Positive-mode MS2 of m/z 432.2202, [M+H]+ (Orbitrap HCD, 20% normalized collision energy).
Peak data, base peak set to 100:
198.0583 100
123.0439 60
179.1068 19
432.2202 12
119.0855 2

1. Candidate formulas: C24H33NO4S (-0.2 ppm), C22H27F2N5O2 (-0.8 ppm), C17H28ClF2N9 (+1.2 ppm), C15H32F3N7S2 (+3.8 ppm), C15H34ClN5O7 (-4.1 ppm); 51 CHNOPSFCl formulas within 5 ppm
2. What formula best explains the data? C24H33NO4S
3. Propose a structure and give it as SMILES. CC(C)(C)Oc1cc(CCC(C)(C)N2Cc3ccc(S(C)(=O)=O)cc3C2)ccc1O
